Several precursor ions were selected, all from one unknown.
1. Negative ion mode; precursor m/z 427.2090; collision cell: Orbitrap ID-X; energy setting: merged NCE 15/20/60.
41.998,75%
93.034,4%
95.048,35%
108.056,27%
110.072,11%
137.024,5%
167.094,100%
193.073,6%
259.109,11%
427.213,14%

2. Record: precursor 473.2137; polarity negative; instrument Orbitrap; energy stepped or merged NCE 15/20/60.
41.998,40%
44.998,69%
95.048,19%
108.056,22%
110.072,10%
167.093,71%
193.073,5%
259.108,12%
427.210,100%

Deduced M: 428.2163 from 427.2090 as [M-H]-; 428.2155 from 473.2137 as [M+HCOO]-.
- Formula: C21H28N6O4
- What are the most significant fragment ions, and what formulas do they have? from the [M+HCOO]- precursor, 259.108 C14H15N2O3-; 167.093 C7H11N4O-; 108.056 C5H6N3-; 95.048 C4H5N3-; 41.998 CNO-
- What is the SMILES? CNC(=O)Cn1nc(NC(=O)NC(C)c2ccc(OCC(=O)NC3CC3)cc2)cc1C
